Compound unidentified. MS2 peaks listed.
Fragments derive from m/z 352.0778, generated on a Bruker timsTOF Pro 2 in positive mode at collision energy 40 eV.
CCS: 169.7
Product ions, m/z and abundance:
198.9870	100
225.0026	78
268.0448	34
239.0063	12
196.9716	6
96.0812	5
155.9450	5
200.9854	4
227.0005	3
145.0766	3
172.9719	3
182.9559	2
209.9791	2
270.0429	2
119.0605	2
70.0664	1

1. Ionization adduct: [M+H]+
2. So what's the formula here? C14H18BrN5O
3. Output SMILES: Cc1noc(C(C)N2CCN(c3ncccc3Br)CC2)n1
